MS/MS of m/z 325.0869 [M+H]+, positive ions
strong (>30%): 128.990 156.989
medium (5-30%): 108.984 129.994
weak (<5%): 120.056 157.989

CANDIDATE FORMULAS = C17H15F3OS (+0.2 ppm), C13H21ClO5S (-0.6 ppm), C14H14ClFN4O2 (+2.1 ppm), C22H12O3 (+3.0 ppm), C14H16N2O5S (+5.0 ppm); 85 CHNOPSFCl formulas within 10 ppm
FORMULA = C14H14ClFN4O2
PRECURSOR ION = C14H15ClFN4O2+
SMILES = COC1CC(c2ncn[nH]2)N(C(=O)c2cc(F)cc(Cl)c2)C1
INSTRUMENT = Bruker timsTOF Pro 2
COLLISION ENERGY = 60 eV
CCS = 173.1
